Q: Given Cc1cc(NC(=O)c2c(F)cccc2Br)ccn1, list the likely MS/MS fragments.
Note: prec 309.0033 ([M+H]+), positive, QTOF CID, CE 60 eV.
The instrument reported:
m_z: 74.0158, I: 0.04
m_z: 82.0669, I: 0.02
m_z: 93.0136, I: 0.05
m_z: 94.0223, I: 0.63
m_z: 110.0608, I: 0.25
m_z: 122.0168, I: 0.08
m_z: 152.9335, I: 0.08
m_z: 172.9403, I: 1.00
m_z: 200.9348, I: 0.73
m_z: 200.9464, I: 0.20
CCS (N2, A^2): 161.8
